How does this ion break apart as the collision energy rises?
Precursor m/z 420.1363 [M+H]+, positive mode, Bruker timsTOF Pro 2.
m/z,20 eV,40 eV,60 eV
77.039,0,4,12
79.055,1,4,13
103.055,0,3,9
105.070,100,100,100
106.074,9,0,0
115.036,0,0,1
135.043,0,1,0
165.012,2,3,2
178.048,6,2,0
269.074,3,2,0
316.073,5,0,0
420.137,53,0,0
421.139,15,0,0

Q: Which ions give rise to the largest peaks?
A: 105.070 C8H9+, 79.055 C6H7+, 77.039 C6H5+
Q: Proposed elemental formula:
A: C21H20F3N3OS
Q: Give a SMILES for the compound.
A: Cc1ccc(Cn2nc(C)c3cc(C(=O)N4CC=C(C(F)(F)F)CC4)sc32)cc1
